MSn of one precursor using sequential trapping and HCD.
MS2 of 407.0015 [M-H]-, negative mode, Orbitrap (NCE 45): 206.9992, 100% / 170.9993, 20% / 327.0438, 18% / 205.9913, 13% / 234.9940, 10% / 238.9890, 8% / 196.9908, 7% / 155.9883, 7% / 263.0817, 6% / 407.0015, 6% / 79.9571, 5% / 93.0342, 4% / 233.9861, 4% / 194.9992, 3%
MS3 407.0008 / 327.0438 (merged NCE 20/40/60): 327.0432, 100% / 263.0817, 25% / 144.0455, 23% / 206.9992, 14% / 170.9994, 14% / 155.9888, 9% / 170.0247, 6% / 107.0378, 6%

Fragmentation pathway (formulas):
C16H11N2O7S2-, minus O3S gives C16H11N2O4S-
Determine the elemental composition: C16H12N2O7S2
Compound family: Naphthalene sulfonic acids and derivatives
Name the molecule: Food Yellow 3 free acid
Report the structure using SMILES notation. O=S(=O)(O)c1ccc(N=Nc2c(O)ccc3cc(S(=O)(=O)O)ccc23)cc1
